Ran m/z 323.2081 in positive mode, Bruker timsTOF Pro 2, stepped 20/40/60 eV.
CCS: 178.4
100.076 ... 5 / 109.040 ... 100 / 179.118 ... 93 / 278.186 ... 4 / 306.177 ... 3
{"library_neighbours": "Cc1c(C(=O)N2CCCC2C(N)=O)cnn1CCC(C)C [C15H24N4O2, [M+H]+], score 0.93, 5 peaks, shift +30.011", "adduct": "[M+H]+", "neutral_mass": "322.2005", "candidate_formulas": "C16H26N4O3 (+1.0 ppm), C11H27ClN8O (+3.7 ppm), C16H29ClF2N2 (+6.5 ppm), C14H23FN8 (-6.7 ppm); 18 CHNOPSFCl formulas within 10 ppm", "formula": "C16H26N4O3", "precursor_ion": "C16H27N4O3+", "fragments": "278.186 C15H24N3O2+; 179.118 C10H15N2O+; 109.040 C5H5N2O+; 100.076 C5H10NO+", "smiles": "CCC(CC)n1ncc(C(=O)N2CC(OC)CC2C(N)=O)c1C"}
